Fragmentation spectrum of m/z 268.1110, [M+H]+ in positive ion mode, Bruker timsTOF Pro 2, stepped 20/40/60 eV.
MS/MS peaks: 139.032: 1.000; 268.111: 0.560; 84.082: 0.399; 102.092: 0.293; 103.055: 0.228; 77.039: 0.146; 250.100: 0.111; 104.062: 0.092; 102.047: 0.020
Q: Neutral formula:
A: C14H18ClNO2
Q: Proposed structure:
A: C1C(O)CCCN1C(=O)Cc1c(C)cccc1Cl
Q: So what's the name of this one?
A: 2-(2-chloro-6-methylphenyl)-1-[(3S)-3-hydroxypiperidin-1-yl]ethan-1-one
